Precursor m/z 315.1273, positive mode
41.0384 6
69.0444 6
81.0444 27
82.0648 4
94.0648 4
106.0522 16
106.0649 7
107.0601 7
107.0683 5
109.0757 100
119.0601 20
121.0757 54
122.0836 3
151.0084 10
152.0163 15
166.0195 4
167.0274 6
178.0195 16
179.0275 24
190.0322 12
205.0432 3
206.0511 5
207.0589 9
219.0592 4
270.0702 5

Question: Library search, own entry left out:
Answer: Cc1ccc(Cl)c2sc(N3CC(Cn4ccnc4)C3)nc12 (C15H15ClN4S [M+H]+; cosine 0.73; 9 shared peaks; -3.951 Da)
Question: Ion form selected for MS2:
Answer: [M+H]+
Question: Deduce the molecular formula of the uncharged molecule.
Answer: C16H18N4OS
Question: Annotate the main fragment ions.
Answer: 121.0757 C7H9N2+; 109.0757 C6H9N2+; 81.0444 C4H5N2+
Question: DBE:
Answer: 10
Question: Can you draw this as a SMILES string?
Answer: c1(OCC)ccc2nc(N3CC(Cn4ccnc4)C3)sc2c1
Question: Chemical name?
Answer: 6-ethoxy-2-{3-[(1H-imidazol-1-yl)methyl]azetidin-1-yl}-1,3-benzothiazole
Question: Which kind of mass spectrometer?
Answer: Orbitrap ID-X
Question: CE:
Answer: NCE 60%
